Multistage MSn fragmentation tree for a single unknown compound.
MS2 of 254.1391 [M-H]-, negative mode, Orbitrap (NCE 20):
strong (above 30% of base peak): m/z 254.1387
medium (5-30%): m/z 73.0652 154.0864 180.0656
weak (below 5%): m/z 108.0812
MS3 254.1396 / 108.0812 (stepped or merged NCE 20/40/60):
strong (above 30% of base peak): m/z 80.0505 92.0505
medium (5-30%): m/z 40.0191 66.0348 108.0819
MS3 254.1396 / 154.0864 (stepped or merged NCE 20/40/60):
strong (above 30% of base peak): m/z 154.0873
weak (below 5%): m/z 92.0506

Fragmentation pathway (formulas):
C13H20NO4-, minus C6H10O4 gives C7H10N-
C13H20NO4-, minus C5H8O2 gives C8H12NO2-
What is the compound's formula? C13H21NO4. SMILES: CC(C)(C)OC(=O)N1CC2C(C1C(=O)O)C2(C)C.
